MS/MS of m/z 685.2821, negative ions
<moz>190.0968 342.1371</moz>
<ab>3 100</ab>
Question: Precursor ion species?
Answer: [2M-H]-
Question: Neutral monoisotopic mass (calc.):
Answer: 343.1445
Question: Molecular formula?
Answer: C17H18FN5O2
Question: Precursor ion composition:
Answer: C34H35F2N10O4-
Question: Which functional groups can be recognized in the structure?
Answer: amide; pyridine; pyrazole; pyrimidine; aryl fluoride
Question: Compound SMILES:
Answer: Cc1nc2cc(O)nn2c(C)c1CCC(=O)NCc1ccc(F)cn1
Question: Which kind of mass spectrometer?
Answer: Bruker timsTOF Pro 2
Question: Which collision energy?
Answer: 40 eV
Question: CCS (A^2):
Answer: 236.7
